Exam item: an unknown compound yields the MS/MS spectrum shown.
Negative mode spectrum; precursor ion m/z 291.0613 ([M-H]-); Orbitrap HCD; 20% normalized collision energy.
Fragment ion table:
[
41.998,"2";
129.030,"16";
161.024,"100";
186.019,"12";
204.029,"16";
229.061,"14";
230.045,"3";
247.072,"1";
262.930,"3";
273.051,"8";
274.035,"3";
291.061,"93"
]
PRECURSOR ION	C13H11N2O6-
FRAGMENTS	204.029 C10H6NO4-; 161.024 C9H5O3-; 129.030 C4H5N2O3-
FORMULA	C13H12N2O6
GROUPS	carboxylic acid, amide, phenol, primary amine, benzene ring
SMILES	c1cc2cc(C(=O)NCC(N)C(=O)O)c(=O)oc2cc1O
NAME	HADA
